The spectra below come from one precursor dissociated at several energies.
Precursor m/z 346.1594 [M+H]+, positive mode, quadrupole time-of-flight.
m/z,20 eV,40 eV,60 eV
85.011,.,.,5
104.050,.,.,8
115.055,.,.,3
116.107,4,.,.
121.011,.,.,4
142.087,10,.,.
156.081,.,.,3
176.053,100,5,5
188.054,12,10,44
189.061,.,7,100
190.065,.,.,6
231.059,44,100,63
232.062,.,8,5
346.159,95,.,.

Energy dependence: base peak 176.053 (C10H10NS+) at low CE -> 189.061 (C11H11NS+) at high CE.
Question: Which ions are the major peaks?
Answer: 231.059 C12H11N2OS+, 189.061 C11H11NS+, 188.054 C11H10NS+, 176.053 C10H10NS+, 142.087 C7H12NO2+
Question: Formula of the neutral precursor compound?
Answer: C18H23N3O2S
Question: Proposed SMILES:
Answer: Cc1nc(-c2ccccc2)sc1CNC(=O)N1CCCC(CO)C1
